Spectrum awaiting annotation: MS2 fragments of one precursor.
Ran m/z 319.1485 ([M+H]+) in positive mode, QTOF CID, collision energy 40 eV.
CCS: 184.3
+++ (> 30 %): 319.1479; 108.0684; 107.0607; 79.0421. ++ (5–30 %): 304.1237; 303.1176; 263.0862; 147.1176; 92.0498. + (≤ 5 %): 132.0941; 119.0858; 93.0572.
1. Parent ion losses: CH3 (a methyl radical) to 304.1237, C4H8 (butene) to 263.0862
2. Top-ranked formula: C17H22N2O2S
3. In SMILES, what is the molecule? Cc1ccc(C(C)(C)C)cc1S(=O)(=O)NCc1cccnc1
4. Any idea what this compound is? 5-tert-butyl-2-methyl-N-[(pyridin-3-yl)methyl]benzene-1-sulfonamide
